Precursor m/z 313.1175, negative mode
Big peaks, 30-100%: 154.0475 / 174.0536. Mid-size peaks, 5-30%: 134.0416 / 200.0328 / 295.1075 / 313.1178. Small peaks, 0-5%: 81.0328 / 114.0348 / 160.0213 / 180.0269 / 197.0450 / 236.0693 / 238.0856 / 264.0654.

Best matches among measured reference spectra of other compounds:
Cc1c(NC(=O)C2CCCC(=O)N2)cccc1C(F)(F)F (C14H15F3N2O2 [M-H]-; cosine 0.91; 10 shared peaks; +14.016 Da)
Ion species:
[M-H]-
Mass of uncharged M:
314.1242
Possible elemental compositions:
C10H23N2O7P (+1.6 ppm), C18H19FN2S (-1.7 ppm), C15H17F3N2O2 (+1.8 ppm); 47 CHNOPSFCl formulas within 10 ppm
What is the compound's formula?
C15H17F3N2O2
Which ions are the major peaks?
295.1075 C15H14F3N2O-, 200.0328 C9H5F3NO-, 174.0536 C8H7F3N-, 154.0475 C8H6F2N-, 134.0416 C8H5FN-
Structure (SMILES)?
Cc1c(NC(=O)C2CCCC(=O)N2C)cccc1C(F)(F)F
Library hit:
1-methyl-N-[2-methyl-3-(trifluoromethyl)phenyl]-6-oxopiperidine-2-carboxamide
Instrument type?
Bruker timsTOF Pro 2
Energy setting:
40 eV
CCS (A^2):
169.5
